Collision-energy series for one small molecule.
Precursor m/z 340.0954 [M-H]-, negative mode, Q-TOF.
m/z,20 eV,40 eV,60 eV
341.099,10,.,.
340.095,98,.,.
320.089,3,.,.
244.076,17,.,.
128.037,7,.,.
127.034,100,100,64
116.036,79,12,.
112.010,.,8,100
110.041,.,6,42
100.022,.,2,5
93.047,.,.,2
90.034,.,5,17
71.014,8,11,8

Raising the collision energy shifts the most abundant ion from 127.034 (C5H7N2S-) to 112.010 (C4H4N2S-).
FRAGMENTS	244.076 C9H14N3O3S-; 127.034 C5H7N2S-; 116.036 C4H6NO3-; 112.010 C4H4N2S-; 71.014 C3H3O2-
FORMULA	C12H18F3N3O3S
SMILES	Cc1nc(NC(=O)N(CCC(F)(F)F)CC(O)CO)sc1C
